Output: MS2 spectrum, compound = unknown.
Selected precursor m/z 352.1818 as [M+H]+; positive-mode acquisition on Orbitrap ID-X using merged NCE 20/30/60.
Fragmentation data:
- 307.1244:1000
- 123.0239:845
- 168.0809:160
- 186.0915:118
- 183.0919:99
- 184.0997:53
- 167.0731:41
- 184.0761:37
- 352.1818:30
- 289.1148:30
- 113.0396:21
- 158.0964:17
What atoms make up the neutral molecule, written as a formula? C21H22FN3O. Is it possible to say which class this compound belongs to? Indoles and derivatives / Carbazoles. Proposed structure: CN(C)C1CCc2[nH]c3ccc(NC(=O)c4ccc(F)cc4)cc3c2C1.
